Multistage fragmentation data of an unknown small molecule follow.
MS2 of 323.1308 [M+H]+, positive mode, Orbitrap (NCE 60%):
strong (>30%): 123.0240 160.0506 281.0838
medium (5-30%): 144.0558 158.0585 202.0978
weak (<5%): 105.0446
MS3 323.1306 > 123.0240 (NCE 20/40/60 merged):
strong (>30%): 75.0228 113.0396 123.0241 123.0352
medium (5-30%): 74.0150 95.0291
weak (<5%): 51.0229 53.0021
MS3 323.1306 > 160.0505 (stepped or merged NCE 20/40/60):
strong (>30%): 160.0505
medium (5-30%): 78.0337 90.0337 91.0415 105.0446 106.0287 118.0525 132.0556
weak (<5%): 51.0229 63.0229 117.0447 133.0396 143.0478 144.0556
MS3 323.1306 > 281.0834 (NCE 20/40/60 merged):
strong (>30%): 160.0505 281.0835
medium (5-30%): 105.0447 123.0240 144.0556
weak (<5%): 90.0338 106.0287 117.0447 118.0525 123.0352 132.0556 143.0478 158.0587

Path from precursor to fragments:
C18H16FN4O+ -(C3H6)-> C15H10FN4O+
Candidate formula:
C18H15FN4O
Common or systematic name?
6-[5-(2-FLUOROPHENYL)-1,2,4-OXADIAZOL-3-YL]-1-PROPYL-1H-1,3-BENZODIAZOLE
Molecular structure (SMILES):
CCCn1cnc2ccc(-c3noc(-c4ccccc4F)n3)cc21
